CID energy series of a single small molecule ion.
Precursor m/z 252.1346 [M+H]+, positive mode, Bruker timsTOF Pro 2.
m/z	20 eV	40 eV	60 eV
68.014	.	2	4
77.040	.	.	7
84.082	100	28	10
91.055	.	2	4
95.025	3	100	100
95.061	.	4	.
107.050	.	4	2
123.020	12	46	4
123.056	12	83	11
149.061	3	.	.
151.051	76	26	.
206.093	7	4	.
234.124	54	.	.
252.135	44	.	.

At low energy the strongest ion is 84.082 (C5H10N+), but at high energy 95.025 (C4H3N2O+) outgrows it.
Question: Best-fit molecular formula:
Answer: C12H17N3O3
Question: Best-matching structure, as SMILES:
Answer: CCOc1cnc(C(=O)N2CCCC2CO)cn1
